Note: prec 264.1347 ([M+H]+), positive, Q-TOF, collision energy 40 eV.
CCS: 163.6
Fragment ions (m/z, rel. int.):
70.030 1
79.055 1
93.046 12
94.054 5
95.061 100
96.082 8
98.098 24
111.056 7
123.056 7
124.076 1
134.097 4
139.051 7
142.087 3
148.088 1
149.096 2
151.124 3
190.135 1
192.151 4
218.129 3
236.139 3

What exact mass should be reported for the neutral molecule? 263.1270. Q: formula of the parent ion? C13H18N3O3+. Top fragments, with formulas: 192.151 C11H18N3+, 142.087 C7H12NO2+, 123.056 C6H7N2O+, 98.098 C6H12N+, 96.082 C6H10N+, 95.061 C5H7N2+, 94.054 C5H6N2+, 93.046 C5H5N2+. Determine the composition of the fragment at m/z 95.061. C5H7N2+. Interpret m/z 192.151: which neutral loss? C2O3. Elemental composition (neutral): C13H17N3O3. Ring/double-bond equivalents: 7. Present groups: carboxylic acid, amide, pyrimidine. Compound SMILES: Cc1nccc(C(=O)N2CCCCCC2C(=O)O)n1. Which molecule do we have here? 1-(2-methylpyrimidine-4-carbonyl)azepane-2-carboxylic acid.
